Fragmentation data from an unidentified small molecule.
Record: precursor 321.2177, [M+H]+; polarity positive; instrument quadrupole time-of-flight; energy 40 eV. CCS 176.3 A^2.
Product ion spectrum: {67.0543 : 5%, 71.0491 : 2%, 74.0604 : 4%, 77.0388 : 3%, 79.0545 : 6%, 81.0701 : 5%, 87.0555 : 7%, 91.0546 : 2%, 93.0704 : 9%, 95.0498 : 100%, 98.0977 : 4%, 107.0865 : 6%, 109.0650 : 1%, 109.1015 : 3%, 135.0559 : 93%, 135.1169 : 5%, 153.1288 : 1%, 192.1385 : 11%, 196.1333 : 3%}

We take [M+H]+, so the intact neutral weighs 321.2177 - 1.0073 = 320.2104 Da.
Elemental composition C18H28N2O3 (+1.3 ppm, RDBE 6), picked from 16 formulas within 10 ppm.
Subformula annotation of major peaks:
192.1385 C12H18NO+, loss of C6H11NO2
135.0559 C7H7N2O+, loss of C11H22O2
107.0865 C8H11+, loss of C10H18N2O3
95.0498 C6H7O+, loss of C12H22N2O2
93.0704 C7H9+, loss of C11H20N2O3
87.0555 C3H7N2O+, loss of C15H22O2
81.0701 C6H9+, loss of C12H20N2O3
79.0545 C6H7+, loss of C12H22N2O3
67.0543 C5H7+, loss of C13H22N2O3
Suggested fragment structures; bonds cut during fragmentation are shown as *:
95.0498 *Cc1ccc(C)o1
93.0704 *CC1(*)CCCCC1
87.0555 *CN(C)C(=O)N*
81.0701 *C1(*)CCCCC1
Answer: C18H28N2O3, C1CCCC2(C1)CC(NC(=O)N(C)Cc1ccc(C)o1)CCO2
